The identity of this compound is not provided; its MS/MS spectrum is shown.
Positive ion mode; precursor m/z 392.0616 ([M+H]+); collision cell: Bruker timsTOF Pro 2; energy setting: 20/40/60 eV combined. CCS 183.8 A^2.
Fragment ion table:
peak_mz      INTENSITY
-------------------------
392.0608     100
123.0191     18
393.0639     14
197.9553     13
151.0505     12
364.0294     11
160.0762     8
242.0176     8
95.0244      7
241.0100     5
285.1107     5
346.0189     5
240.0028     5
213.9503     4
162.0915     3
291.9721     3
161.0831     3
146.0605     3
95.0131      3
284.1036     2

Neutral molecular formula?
C17H18BrN3O3
Tentative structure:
CCn1nc(C(=O)N2CC(C)(C)Oc3cc(Br)ccc32)ccc1=O
